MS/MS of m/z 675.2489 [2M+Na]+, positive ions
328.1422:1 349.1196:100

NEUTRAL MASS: 326.1300
FORMULA: C15H22N2O4S
PRECURSOR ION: C30H44N4NaO8S2+
FRAGMENTS: 349.1196 C15H22N2NaO4S+
INSTRUMENT: Bruker timsTOF Pro 2
COLLISION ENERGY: 20 eV
CCS: 257.9
